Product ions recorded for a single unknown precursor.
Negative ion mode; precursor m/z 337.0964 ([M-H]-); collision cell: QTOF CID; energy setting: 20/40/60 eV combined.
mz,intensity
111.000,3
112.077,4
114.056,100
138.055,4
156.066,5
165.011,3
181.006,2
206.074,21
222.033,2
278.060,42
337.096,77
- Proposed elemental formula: C16H19ClN2O4
- Deduced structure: CC(=O)NC(CC(=O)N1CCCC1C(=O)O)c1ccc(Cl)cc1
